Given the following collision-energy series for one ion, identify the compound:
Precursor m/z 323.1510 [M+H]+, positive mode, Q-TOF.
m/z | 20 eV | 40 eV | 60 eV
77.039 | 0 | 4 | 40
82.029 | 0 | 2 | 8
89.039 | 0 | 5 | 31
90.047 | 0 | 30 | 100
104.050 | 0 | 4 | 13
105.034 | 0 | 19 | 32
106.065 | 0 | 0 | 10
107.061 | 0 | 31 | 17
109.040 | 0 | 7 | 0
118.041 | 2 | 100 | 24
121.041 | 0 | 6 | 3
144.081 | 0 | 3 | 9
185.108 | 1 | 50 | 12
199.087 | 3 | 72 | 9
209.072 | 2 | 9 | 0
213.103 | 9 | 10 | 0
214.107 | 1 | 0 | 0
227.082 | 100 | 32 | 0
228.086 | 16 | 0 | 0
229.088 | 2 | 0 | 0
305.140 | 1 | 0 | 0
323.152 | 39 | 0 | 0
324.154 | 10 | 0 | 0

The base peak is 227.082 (C13H11N2O2+) when the collision energy is low and 90.047 (C7H6+) when it is high.
- Formula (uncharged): C18H18N4O2
- Tentative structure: c1(NC(=O)c2ccc(Cn3nc(C)cc3C)cc2)ncccc1O
